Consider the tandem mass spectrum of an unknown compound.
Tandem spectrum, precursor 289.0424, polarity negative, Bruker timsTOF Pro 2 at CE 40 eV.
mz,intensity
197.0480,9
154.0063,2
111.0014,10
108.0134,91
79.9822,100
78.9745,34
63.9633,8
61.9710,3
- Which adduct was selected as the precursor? [M-H]-
- Composition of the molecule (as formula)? C11H15ClN2O3S
- SMILES: CCS(=O)(=O)NCCNC(=O)c1ccc(Cl)cc1
- Best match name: 4-chloro-N-(2-ethanesulfonamidoethyl)benzamide
